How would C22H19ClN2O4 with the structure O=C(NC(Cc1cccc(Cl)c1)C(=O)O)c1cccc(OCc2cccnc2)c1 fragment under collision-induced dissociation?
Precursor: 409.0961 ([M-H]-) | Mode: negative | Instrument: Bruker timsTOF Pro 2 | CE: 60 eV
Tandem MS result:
faint [<5%]: 78.036 [C5H4N-] 121.031 [C7H5O2-] 236.072 [C15H10NO2-] 237.081 105.036 [C7H5O-] 150.010 [C8H5ClN-] 106.029 [C6H4NO-] 254.035 [C15H9ClNO-] 120.046 [C7H6NO-] | moderate [5-30%]: 160.040 [C9H6NO2-] 272.049 [C15H11ClNO2-] 125.016 [C7H6Cl-] 118.030 [C7H4NO-] 93.035 [C6H5O-] | intense [>30%]: 147.033 92.027 146.024 [C8H4NO2-] 148.040 [C8H6NO2-]
CCS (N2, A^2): 190.9
